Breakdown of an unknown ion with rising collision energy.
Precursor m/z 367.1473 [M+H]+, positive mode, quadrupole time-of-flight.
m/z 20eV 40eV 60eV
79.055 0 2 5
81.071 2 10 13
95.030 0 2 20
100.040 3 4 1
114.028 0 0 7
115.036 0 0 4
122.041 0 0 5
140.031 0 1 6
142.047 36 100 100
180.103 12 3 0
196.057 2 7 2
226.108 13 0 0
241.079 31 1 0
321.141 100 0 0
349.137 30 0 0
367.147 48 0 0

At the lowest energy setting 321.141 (C17H19F2N2O2+) is the base peak; at the highest, 142.047 (C7H6F2N+) is.
Fragmentation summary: 349.137 C18H19F2N2O3+; 321.141 C17H19F2N2O2+; 241.079 C11H11F2N2O2+; 226.108 C11H16NO4+; 142.047 C7H6F2N+; 81.071 C6H9+. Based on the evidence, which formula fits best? C18H20F2N2O4. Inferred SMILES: O=C(O)C1CCC(NC(=O)C2CC(=O)N(c3ccc(F)cc3F)C2)CC1.
